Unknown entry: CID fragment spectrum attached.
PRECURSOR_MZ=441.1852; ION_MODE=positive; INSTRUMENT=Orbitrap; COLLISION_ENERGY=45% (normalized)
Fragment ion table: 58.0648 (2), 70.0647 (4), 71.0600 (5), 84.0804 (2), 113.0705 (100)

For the [M+H]+ case the neutral comes to 441.1852 - 1.0073 = 440.1779 Da.
Elemental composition C24H26ClFN4O (0.0 ppm, RDBE 13), picked from 102 formulas within 5 ppm.
Fragment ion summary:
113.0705 C5H9N2O+, loss of C19H18ClFN2
71.0600 C3H7N2+, loss of C21H20ClFN2O
70.0647 C4H8N+, loss of C20H19ClFN3O
Candidate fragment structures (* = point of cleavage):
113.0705 *CCN1CCNC1=O
Pretty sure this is Sertindole, C24H26ClFN4O, SMILES O=C1NCCN1CCN1CCC(c2cn(-c3ccc(F)cc3)c3ccc(Cl)cc23)CC1.
